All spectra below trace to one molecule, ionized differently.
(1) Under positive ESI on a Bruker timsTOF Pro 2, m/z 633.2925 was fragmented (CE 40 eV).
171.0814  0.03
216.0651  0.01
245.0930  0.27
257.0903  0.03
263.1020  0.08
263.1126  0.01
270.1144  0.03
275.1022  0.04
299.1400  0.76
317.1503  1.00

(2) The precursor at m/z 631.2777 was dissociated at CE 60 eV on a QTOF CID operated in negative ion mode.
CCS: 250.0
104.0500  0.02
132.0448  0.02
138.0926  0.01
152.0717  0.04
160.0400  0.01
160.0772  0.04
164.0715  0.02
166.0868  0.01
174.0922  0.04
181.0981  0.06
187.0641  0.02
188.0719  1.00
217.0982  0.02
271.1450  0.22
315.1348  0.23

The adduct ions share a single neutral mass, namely 316.1426 from 633.2925 as [2M+H]+, 316.1425 from 631.2777 as [2M-H]-.
Q: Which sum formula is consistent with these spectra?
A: C17H20N2O4
Q: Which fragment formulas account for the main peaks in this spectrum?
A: from the [2M-H]- precursor, 315.1348 C17H19N2O4-; 271.1450 C16H19N2O2-; 188.0719 C11H10NO2-; 181.0981 C9H13N2O2-; 160.0772 C10H10NO-
Q: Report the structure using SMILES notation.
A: O=C(O)c1cccc(CNC(=O)C2CC(=O)N(CC3CC3)C2)c1
Q: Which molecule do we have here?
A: 3-({[1-(cyclopropylmethyl)-5-oxopyrrolidin-3-yl]formamido}methyl)benzoic acid
